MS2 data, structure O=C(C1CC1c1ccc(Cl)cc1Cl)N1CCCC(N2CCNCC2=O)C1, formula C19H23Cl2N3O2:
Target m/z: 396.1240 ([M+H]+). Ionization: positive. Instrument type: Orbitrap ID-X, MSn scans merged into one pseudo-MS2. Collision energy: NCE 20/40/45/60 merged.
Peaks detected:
mass_to_charge = [56.049,65.038,84.081,89.038,115.054,143.049,149.015,166.134,178.018,184.144,212.987,396.124]
abundance = [9,5,57,9,84,6,10,7,100,45,12,29]
ion = ["C3H6N+","C5H5+","C5H10N+","C7H5+","C9H7+","C10H7O+","C9H6Cl+","C9H16N3+","","C9H18N3O+","C10H7Cl2O+","C19H24Cl2N3O2+"]
